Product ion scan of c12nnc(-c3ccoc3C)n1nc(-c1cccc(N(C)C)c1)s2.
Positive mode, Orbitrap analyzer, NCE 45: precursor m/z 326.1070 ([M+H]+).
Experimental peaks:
mz | intensity
----- | -----
42.0337 | 5
79.0541 | 4
91.0537 | 7
108.0440 | 10
108.0803 | 25
120.0804 | 11
145.0756 | 61
146.0835 | 100
164.0524 | 17
326.1057 | 4
